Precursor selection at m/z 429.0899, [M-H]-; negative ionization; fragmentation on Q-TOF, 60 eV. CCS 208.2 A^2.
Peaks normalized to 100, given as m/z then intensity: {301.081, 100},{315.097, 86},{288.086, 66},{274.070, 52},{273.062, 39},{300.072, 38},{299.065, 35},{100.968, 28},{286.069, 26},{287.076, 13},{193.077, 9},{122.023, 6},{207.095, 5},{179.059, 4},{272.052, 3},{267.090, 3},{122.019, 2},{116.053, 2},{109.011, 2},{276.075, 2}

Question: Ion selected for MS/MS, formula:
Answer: C22H16F3N2O2S-
Question: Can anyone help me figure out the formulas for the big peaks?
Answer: 301.081 C19H13N2S-, 300.072 C19H12N2S-, 299.065 C19H11N2S-, 288.086 C19H14NS-, 274.070 C18H12NS-
Question: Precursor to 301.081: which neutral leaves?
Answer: C3H3F3O2
Question: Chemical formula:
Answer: C22H17F3N2O2S
Question: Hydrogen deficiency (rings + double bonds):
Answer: 14
Question: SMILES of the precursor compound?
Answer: c1ccc2c(C(=O)O)c3c(nc2c1)C(=Cc1ccc(SC(F)(F)F)cc1)CN(C)C3
